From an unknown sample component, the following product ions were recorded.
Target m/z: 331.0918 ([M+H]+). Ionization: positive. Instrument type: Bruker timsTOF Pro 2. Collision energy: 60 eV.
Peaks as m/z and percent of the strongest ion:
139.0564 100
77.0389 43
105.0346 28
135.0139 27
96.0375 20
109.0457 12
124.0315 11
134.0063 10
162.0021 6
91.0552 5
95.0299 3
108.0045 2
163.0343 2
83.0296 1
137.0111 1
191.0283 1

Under [M+H]+, neutral M equals 331.0918 - 1.0073 = 330.0845 Da.
82 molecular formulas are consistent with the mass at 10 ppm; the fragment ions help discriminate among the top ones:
C10H15FN8S2 0.0 ppm, 100%
C11H14F4N2O5 +1.9 ppm, 100%
C17H15FN2O2S +2.1 ppm, 100%
Coverage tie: C17H15FN2O2S and C10H15FN8S2. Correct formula C17H15FN2O2S, mass error +2.1 ppm, RDBE 11.
Fragment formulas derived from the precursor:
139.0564 C8H8FO+, loss of C9H8N2OS
135.0139 C7H5NS+, loss of C10H11FNO2
134.0063 C7H4NS+, loss of C10H12FNO2
124.0315 C7H5FO+, loss of C10H11N2OS
109.0457 C7H6F+, loss of C10H10N2O2S; fluorobenzyl
96.0375 C6H5F+, loss of C11H11N2O2S
77.0389 C6H5+, loss of C11H11FN2O2S; phenyl
Proposed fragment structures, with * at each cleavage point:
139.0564 *Cc1ccc(OC)c(F)c1
135.0139 *c1ccc2ncsc2c1
134.0063 *c1ccc2ncsc2c1
124.0315 *c1ccc(OC)c(F)c1
Pretty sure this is COc1ccc(CN(C)C(=O)c2ccc3ncsc3c2)cc1F - formula checks out as C17H15FN2O2S.
